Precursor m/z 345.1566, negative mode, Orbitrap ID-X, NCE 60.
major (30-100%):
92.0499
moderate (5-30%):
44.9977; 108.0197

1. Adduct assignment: [M+HCOO]-
2. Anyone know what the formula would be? C16H20N4O2
3. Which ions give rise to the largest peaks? 108.0197 C4H2N3O-, 92.0499 C6H6N-
4. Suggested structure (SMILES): O=C(Nc1ccccc1)Nc1cnn(CC2CCOCC2)c1
